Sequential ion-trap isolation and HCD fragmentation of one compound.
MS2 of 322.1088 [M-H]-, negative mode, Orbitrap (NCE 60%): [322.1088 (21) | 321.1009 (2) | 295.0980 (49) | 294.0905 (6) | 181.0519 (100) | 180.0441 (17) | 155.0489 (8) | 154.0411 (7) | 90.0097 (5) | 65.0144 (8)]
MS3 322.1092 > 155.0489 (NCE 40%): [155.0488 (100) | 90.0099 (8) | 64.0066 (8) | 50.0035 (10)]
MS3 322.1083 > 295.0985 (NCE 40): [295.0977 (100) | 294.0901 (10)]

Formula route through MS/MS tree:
C20H12N5- -(CHN)-> C19H11N4-
Formula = C20H13N5
Name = iFSP1
Smiles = Cc1ccc(-c2c(C#N)c(N)n3c(nc4ccccc43)c2C#N)cc1
